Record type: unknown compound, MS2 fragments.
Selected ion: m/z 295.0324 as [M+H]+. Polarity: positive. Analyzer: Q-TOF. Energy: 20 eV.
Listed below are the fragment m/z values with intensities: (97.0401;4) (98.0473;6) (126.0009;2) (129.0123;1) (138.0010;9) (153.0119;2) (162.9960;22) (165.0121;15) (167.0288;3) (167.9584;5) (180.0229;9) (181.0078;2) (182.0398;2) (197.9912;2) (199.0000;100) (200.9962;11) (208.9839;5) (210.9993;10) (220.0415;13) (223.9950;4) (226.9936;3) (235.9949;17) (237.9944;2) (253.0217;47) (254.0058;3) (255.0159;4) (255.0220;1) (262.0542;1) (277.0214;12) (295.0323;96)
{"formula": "C11H10N4O2S2", "smiles": "c1(SCc2noc(C)n2)nc2sccc2c(=O)n1C", "name": "3-methyl-2-{[(5-methyl-1,2,4-oxadiazol-3-yl)methyl]sulfanyl}-3H,4H-thieno[2,3-d]pyrimidin-4-one"}
